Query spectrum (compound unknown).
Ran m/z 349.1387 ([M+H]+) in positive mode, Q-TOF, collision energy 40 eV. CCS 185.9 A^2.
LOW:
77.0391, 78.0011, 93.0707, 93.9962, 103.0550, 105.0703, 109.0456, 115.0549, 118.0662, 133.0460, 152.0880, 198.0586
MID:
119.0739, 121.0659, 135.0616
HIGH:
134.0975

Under [M+H]+, neutral M equals 349.1387 - 1.0073 = 348.1314 Da.
Against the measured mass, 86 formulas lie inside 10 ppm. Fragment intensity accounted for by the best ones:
C15H22F2N2O3S -1.4 ppm, 100%
C18H21FN2O2S +1.9 ppm, 100%
C13H16F4N6O -2.2 ppm, 100%
C10H20N8O4S -4.0 ppm, 99%
C13H22ClFN6S +4.3 ppm, 99%
Tie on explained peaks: C18H21FN2O2S vs C13H16F4N6O. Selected C18H21FN2O2S at +1.9 ppm, RDBE 9.
Annotated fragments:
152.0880 C9H11FN+, loss of C9H11NO2S
135.0616 C9H8F+, loss of C9H14N2O2S
Q: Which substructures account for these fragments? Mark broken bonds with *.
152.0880 *NC1(c2cccc(F)c2)CC1
135.0616 *C1(c2cccc(F)c2)CC1
The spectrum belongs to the C18H21FN2O2S compound C1CC1(NC(C)c1ccc(S(=O)(=O)NC)cc1)c1cccc(F)c1.
WARNING: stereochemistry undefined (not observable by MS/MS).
